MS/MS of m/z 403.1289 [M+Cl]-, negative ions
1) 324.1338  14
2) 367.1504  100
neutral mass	368.1597
candidate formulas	C18H20N6O3 (-0.5 ppm), C18H25F5S (-0.6 ppm), C14H24F3N4O2P (+1.6 ppm), C15H29FN2O3S2 (-2.3 ppm), C13H29ClN6S2 (+3.1 ppm); 40 CHNOPSFCl formulas within 5 ppm
formula	C18H20N6O3
precursor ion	C18H20ClN6O3-
groups	amide, methoxy, benzene ring, pyridine
smiles	COCCOc1cc(C(=O)NCc2nnnn2-c2ccc(C)cc2)ccn1
instrument	Orbitrap ID-X
collision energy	15% (normalized)
